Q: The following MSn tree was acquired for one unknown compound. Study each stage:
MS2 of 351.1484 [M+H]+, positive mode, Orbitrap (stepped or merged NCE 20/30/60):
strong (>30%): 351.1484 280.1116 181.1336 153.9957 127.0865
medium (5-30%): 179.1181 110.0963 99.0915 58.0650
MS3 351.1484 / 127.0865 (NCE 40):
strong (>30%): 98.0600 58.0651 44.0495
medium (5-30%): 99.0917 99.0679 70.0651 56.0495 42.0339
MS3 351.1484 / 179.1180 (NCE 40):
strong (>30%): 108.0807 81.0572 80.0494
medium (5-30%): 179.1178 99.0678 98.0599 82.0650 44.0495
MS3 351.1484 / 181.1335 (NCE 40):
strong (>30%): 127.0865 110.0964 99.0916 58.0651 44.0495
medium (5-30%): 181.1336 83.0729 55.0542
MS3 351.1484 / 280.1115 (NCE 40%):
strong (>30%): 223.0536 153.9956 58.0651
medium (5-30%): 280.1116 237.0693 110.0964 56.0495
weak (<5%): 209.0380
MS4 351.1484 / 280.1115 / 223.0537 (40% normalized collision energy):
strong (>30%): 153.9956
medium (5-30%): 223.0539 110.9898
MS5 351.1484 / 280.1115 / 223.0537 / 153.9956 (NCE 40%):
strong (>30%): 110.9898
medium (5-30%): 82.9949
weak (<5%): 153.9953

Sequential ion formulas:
C16H23N4O3S+, minus C10H12N2O2S gives C6H11N2O+
C16H23N4O3S+, minus C6H8N2O2S gives C10H15N2O+
C16H23N4O3S+, minus C6H6N2O2S gives C10H17N2O+
C16H23N4O3S+, minus C3H5NO gives C13H18N3O2S+, minus C3H7N gives C10H11N2O2S+, minus C4H7N gives C6H4NO2S+
- So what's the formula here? C16H22N4O3S
- Report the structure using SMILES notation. CN1CCC(N2CCC(NC(=O)c3ccc(C(N)=O)s3)CC2)C1=O
